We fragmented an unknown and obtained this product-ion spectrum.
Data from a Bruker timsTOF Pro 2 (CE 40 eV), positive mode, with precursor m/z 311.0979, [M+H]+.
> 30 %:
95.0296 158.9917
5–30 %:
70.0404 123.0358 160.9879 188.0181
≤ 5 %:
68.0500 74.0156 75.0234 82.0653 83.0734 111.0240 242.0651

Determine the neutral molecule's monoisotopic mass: 310.0900
Formula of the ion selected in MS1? C13H16FN4O2S+
Interpreted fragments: 242.0651 C11H13FNO2S+; 188.0181 C7H7FNO2S+; 158.9917 C6H4FO2S+; 95.0296 C6H4F+; 70.0404 C2H4N3+
State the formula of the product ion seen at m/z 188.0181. C7H7FNO2S+
Loss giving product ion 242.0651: C2H3N3
What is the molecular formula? C13H15FN4O2S
Output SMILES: O=S(=O)(c1ccc(F)cc1)N1CCC(n2cncn2)CC1
